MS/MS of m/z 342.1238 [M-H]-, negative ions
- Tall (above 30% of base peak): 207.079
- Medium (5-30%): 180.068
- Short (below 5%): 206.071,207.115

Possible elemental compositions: C12H23ClFN3O5 (+0.1 ppm), C14H14FN9O (+1.6 ppm), C21H17N3O2 (-2.9 ppm), C14H22FN5S2 (+2.9 ppm); 30 CHNOPSFCl formulas within 5 ppm
Suggest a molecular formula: C21H17N3O2
Main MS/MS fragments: 207.079 C13H9N3-
Give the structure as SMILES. c1cc(NCc2ccc3c(c2)OCO3)cc(-c2nc3ccccc3[nH]2)c1
Instrument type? Orbitrap ID-X
Energy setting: 60% (normalized)
